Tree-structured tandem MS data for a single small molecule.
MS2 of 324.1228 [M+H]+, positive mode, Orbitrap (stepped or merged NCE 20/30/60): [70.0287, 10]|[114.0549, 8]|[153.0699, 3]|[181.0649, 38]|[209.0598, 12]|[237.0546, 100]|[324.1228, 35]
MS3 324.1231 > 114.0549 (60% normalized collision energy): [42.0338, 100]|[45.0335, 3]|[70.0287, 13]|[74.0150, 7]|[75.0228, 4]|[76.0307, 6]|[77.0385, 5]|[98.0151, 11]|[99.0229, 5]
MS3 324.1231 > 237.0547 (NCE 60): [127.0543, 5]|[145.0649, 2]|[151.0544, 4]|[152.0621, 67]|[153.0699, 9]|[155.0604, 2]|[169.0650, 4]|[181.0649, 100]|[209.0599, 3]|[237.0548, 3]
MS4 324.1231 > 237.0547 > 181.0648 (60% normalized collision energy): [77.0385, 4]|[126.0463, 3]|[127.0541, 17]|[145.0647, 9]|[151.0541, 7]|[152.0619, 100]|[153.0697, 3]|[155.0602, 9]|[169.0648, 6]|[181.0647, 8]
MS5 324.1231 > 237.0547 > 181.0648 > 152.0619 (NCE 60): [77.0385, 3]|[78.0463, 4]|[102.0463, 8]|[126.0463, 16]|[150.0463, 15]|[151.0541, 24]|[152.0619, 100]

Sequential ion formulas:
C19H18NO4+ -(C14H10O2)-> C5H8NO2+
C19H18NO4+ -(C4H9NO)-> C15H9O3+ -(C2O2)-> C13H9O+ -(CHO)-> C12H8+
formula: C19H17NO4
class: 2-arylbenzofuran flavonoids
smiles: O=C(c1c(-c2ccccc2)oc2ccc(O)cc12)N1CCOCC1
